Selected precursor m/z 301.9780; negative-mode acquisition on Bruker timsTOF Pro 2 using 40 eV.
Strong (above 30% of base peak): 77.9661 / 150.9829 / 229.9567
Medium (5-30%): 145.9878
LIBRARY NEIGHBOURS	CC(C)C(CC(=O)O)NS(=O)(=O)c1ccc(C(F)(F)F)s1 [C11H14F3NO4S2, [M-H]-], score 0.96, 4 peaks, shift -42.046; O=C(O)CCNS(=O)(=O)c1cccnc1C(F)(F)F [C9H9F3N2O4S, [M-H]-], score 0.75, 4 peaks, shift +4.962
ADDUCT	[M-H]-
CANDIDATE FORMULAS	C6H9Cl2FN5O2P (-0.7 ppm), C8H8F3NO4S2 (+2.0 ppm), C10H10Cl2F3NS (-3.4 ppm), C8H9ClF3N3S2 (-8.5 ppm); 57 CHNOPSFCl formulas within 10 ppm
FORMULA	C8H8F3NO4S2
GROUPS	carboxylic acid, sulfonamide, thiophene, trifluoromethyl
SMILES	O=C(O)CCNS(=O)(=O)c1ccc(C(F)(F)F)s1
